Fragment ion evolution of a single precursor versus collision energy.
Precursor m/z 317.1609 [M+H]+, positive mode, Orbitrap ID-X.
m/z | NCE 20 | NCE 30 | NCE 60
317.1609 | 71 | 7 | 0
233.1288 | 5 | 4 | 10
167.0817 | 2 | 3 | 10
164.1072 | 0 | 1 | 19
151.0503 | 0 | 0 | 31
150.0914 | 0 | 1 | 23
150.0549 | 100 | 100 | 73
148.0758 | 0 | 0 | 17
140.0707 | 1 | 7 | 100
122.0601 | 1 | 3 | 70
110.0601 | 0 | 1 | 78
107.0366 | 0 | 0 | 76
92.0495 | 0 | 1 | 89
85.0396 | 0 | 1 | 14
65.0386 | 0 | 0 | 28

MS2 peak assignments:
151.0503 C7H7N2O2+, 150.0549 C8H8NO2+, 122.0601 C7H8NO+, 110.0601 C6H8NO+, 107.0366 C6H5NO+, 92.0495 C6H6N+, 85.0396 C3H5N2O+, 65.0386 C5H5+
Which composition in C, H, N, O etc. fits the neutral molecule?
C16H20N4O3
Proposed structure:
COc1cncc(C(=O)NC2CCCC2Oc2cn[nH]c2)c1C
